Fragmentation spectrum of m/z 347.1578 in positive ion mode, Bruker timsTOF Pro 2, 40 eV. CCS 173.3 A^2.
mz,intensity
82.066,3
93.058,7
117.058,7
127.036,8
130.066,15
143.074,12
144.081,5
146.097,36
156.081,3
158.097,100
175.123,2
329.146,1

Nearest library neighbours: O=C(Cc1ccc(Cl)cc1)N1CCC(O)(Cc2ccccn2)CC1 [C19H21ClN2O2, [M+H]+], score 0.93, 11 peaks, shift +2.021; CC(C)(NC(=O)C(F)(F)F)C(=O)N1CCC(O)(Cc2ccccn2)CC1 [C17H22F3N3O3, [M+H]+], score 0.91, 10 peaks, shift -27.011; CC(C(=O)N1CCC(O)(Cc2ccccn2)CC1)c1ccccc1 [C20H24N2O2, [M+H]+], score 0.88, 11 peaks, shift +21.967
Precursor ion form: [M+H]+
What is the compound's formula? C19H20F2N2O2
Formula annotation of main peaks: 156.081 C11H10N+, 144.081 C10H10N+, 127.036 C7H5F2+
What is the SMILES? O=C(Cc1ccc(F)c(F)c1)N1CCC(O)(Cc2ccccn2)CC1
